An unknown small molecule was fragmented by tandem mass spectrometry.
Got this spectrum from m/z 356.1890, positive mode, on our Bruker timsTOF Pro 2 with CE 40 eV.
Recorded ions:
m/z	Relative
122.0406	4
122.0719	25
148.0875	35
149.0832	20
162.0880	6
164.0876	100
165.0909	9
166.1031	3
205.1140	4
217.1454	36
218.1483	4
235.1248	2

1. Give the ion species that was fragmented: [M+H]+
2. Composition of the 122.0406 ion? C7H5FN+
3. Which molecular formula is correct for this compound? C19H22FN5O
4. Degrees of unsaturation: 11
5. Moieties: lactam, tertiary amine, aniline nitrogen, benzene ring, piperazine, aryl fluoride
6. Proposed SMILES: O=C1C(N2CCN(c3cnccn3)CC2)CCCN1c1ccccc1F
